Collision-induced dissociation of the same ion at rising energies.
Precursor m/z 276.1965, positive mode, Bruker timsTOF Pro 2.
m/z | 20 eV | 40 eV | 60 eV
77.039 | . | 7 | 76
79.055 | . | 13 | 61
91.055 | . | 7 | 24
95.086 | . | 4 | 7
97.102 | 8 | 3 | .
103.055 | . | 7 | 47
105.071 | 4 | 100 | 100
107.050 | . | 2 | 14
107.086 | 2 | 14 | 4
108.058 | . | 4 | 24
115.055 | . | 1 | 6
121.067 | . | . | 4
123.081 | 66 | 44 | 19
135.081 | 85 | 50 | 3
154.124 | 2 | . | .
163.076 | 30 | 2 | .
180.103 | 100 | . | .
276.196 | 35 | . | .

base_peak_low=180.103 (C10H14NO2+); base_peak_high=105.071 (C8H9+)
- What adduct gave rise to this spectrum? [M+H]+
- What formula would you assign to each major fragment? 180.103 C10H14NO2+; 163.076 C10H11O2+; 135.081 C9H11O+; 123.081 C8H11O+; 108.058 C7H8O+; 107.086 C8H11+; 107.050 C7H7O+; 105.071 C8H9+
- So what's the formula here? C17H25NO2
- In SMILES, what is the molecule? Cc1cc(C)cc(OCC(=O)NC2CCCCCC2)c1
